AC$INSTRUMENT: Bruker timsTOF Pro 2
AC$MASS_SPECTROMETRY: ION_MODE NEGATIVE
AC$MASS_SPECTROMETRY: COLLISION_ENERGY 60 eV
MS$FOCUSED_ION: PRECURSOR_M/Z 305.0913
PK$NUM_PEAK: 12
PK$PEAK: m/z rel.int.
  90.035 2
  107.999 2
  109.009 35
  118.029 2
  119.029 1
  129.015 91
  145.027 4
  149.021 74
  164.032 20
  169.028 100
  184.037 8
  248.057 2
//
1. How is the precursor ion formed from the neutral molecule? [M-H]-
2. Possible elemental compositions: C11H19FN4OS2 (+0.5 ppm), C16H13F3N2O (+1.9 ppm), C19H12F2N2 (+5.6 ppm), C13H14N4O5 (+7.0 ppm), C11H19F4O3P (-7.2 ppm); 53 CHNOPSFCl formulas within 10 ppm
3. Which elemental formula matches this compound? C16H13F3N2O
4. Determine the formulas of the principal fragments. 169.028 C9H4F3-, 149.021 C9H3F2-, 145.027 C7H4F3-, 129.015 C9H2F-, 109.009 C9H-
5. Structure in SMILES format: N#CC1(CC(=O)NCC#Cc2ccc(C(F)(F)F)cc2)CC1
